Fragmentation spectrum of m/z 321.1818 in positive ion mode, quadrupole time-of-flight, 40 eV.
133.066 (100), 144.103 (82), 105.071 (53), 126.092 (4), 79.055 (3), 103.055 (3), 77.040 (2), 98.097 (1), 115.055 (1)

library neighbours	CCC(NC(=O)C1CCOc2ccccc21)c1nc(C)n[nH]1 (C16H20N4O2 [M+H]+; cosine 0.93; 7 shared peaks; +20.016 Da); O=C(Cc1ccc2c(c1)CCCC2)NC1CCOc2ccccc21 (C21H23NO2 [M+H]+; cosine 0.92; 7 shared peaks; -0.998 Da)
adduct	[M+H]+
neutral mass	320.1736
candidate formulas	C17H30ClFS (+1.4 ppm), C16H29ClO4 (-2.9 ppm), C17H24N2O4 (+2.9 ppm), C17H24F4O (-5.6 ppm), C14H25F5O2 (-9.2 ppm); 27 CHNOPSFCl formulas within 10 ppm
formula	C17H24N2O4
precursor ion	C17H25N2O4+
diagnostic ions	77.040 = phenyl
smiles	CC(C(=O)NC1CCOc2ccccc21)N1CC(O)CC1CO
